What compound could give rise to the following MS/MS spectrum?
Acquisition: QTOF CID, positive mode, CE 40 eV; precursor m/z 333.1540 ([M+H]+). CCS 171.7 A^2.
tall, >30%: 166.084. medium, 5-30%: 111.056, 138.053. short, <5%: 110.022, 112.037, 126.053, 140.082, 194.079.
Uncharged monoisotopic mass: 332.1460. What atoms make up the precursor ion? C14H20F3N4O2+. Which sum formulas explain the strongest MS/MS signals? 166.084 C7H11F3N+; 138.053 C5H7F3N+; 126.053 C4H7F3N+; 111.056 C5H7N2O+; 110.022 C3H3F3N+. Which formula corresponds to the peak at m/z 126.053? C4H7F3N+. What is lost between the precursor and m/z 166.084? C7H9N3O2. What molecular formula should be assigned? C14H19F3N4O2. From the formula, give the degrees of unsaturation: 6. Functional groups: amide, tertiary amine, piperidine, trifluoromethyl. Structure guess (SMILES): O=C(NCc1nnc(C2CC2)o1)C1CCCN(CC(F)(F)F)C1. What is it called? N-[(5-cyclopropyl-1,3,4-oxadiazol-2-yl)methyl]-1-(2,2,2-trifluoroethyl)piperidine-3-carboxamide.
